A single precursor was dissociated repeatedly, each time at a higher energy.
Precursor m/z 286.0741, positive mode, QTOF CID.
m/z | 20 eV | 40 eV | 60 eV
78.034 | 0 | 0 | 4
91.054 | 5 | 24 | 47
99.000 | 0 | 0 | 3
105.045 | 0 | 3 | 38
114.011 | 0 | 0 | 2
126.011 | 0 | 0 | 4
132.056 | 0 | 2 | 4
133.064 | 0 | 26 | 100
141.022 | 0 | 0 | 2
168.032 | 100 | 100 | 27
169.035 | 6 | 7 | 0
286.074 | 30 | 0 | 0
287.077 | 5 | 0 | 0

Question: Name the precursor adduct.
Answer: [M+H]+
Question: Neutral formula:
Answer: C15H12ClN3O
Question: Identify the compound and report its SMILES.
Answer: O=C(Cc1ccccc1)Nc1nc2c(Cl)cccc2[nH]1
